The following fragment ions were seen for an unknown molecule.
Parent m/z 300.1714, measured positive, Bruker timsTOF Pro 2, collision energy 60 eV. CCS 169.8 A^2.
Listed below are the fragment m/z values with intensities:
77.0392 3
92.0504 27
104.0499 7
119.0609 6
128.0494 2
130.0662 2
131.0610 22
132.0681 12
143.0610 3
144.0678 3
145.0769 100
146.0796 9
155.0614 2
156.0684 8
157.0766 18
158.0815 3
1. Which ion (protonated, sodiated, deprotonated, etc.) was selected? [M+H]+
2. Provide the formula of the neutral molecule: C17H21N3O2
3. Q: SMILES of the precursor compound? C1(c2nc3ccccc3[nH]2)CN(C(=O)CC2(OC)CCC2)C1
